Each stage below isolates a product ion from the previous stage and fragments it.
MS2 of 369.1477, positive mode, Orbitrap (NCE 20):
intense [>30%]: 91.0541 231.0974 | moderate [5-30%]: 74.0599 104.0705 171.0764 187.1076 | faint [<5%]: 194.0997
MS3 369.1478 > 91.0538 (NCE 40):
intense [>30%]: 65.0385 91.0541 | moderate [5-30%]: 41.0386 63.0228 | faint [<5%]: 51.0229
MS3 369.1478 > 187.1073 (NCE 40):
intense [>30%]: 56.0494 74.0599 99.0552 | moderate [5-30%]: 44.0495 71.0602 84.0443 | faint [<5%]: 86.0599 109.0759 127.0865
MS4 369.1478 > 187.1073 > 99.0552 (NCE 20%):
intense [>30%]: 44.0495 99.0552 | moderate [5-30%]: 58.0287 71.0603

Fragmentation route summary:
C17H25N2O5S+ -(C10H18N2O5S)-> C7H7+
C17H25N2O5S+ -(C9H10O2S)-> C8H15N2O3+
adduct: [M+H]+
formula: C17H24N2O5S
smiles: COC(=O)C(C)NC(=O)C(CCSC)NC(=O)OCc1ccccc1
